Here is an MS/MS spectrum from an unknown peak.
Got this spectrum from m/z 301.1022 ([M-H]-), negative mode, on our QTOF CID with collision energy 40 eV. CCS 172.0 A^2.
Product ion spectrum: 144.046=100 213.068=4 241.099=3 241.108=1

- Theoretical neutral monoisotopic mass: 302.1089
- Give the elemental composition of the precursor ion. C16H17N2O2S-
- Best-fit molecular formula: C16H18N2O2S
- Structure, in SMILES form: CC1(C)CN(C(=O)c2cc3ccccc3c(=O)[nH]2)CCS1
- What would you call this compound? 3-(2,2-dimethylthiomorpholine-4-carbonyl)-1,2-dihydroisoquinolin-1-one
